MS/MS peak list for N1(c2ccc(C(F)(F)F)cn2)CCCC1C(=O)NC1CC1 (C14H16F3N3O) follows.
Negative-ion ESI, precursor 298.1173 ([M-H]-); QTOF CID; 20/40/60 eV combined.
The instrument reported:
Peak: 146.0228, Intensity: 7.5 C6H3F3N-
Peak: 147.0362, Intensity: 4.0 C8H4FN2-
Peak: 160.0380, Intensity: 2.5 C7H5F3N-
Peak: 161.0335, Intensity: 10.8 C6H4F3N2-
Peak: 167.0427, Intensity: 5.1 C8H5F2N2-
Peak: 175.0673, Intensity: 12.6 C10H8FN2-
Peak: 187.0488, Intensity: 23.0 C8H6F3N2-
Peak: 195.0742, Intensity: 28.2 C10H9F2N2-
Peak: 215.0800, Intensity: 15.9 C10H10F3N2-
Peak: 298.1178, Intensity: 100.0 C14H15F3N3O-
CCS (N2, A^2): 166.9
